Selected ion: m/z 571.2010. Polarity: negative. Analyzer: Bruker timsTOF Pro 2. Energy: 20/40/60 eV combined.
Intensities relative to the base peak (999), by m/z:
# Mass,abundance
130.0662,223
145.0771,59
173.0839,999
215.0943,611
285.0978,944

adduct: [2M-H]-
formula: C12H13F3N4O
fragments: 215.0943 C11H11N4O-
rdbe: 7
smiles: Cc1ccc(Cc2nnn(CC(O)C(F)(F)F)n2)cc1
